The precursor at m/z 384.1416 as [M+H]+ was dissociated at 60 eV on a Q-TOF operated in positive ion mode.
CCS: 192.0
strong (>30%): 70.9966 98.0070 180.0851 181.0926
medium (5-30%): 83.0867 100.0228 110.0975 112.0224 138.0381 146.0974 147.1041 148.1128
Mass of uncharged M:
383.1337
Based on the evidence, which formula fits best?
C17H25N3O3S2
Annotation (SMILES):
CC(C)(C)c1nc(CS(=O)(=O)Cc2csc(C3CCCCC3)n2)no1
